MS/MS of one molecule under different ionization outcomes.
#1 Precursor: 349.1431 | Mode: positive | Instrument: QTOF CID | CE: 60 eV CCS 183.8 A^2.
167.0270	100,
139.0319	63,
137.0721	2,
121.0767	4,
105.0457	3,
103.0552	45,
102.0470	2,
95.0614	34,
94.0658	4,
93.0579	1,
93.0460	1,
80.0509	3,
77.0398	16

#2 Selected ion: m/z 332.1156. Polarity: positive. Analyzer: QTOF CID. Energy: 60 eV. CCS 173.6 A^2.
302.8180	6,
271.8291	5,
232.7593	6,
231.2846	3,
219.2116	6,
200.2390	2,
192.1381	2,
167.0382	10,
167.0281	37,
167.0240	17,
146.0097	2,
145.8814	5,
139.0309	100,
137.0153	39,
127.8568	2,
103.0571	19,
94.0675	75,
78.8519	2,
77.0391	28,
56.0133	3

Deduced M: 348.1358 from 349.1431 as [M+H]+; 348.1349 from 332.1156 as [M+H-NH3]+.
Formula	C17H21ClN4O2
Fragments	from the [M+H]+ precursor, 167.0270 C9H8ClO+; 139.0319 C8H8Cl+; 103.0552 C8H7+; 95.0614 C5H7N2+; 77.0398 C6H5+
Smiles	Cc1cc(Cl)c(C(=O)NCC(Cc2cnn(C)c2)C(N)=O)cc1C
